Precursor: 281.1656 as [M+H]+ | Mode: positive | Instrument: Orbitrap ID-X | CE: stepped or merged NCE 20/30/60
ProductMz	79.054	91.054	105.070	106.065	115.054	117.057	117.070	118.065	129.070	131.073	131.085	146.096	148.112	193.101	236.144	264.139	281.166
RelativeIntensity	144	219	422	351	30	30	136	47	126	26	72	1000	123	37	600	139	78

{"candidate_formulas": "C15H21FN2O2 (-1.4 ppm), C10H22ClFN6 (+1.7 ppm), C18H20N2O (+2.7 ppm), C17H25ClO (-3.8 ppm); 7 CHNOPSFCl formulas within 5 ppm", "formula": "C18H20N2O", "neutral_losses": "H3N (ammonia) to 264.139; CH3NO (formamide (or NH3 + CO)) to 236.144", "rdbe": "10", "smiles": "NC(C(=O)N1CCCc2ccccc2C1)c1ccccc1"}
